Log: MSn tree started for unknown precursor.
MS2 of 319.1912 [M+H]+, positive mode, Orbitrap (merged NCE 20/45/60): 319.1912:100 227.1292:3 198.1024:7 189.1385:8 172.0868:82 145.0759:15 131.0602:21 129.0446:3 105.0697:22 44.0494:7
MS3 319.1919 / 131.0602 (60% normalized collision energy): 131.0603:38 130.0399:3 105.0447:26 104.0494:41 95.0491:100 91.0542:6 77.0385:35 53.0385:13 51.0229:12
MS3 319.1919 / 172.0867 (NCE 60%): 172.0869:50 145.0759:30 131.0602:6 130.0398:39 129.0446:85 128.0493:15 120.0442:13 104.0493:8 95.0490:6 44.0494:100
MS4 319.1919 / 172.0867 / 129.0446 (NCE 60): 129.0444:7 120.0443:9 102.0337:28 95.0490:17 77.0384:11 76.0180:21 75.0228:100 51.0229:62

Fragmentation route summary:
C20H23N4+, minus C12H16N2 gives C8H7N2+
C20H23N4+, minus C10H13N gives C10H10N3+, minus C2H5N gives C8H5N2+
Formula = C20H22N4
Smiles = c1ccc(CCN2CCN(c3ncnc4ccccc34)CC2)cc1
